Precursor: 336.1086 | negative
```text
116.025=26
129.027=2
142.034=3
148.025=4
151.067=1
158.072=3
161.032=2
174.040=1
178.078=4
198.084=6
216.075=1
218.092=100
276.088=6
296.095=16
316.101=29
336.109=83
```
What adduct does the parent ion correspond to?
[M-H]-
Candidate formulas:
C15H14F3N5O (+2.5 ppm), C17H20FNO3S (+3.2 ppm), C14H24FNO3S2 (-6.8 ppm); 58 CHNOPSFCl formulas within 10 ppm
What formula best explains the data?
C15H14F3N5O
Precursor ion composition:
C15H13F3N5O-
Substructures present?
amide, nitrile, piperidine, imidazole, trifluoromethyl
Exam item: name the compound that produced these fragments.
5-{3-[5-(trifluoromethyl)-1H-imidazol-2-yl]piperidine-1-carbonyl}-1H-pyrrole-3-carbonitrile
Any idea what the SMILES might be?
N#Cc1c[nH]c(C(=O)N2CCCC(c3ncc(C(F)(F)F)[nH]3)C2)c1
Instrument:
Bruker timsTOF Pro 2
CE:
stepped 20/40/60 eV
CCS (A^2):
182.2
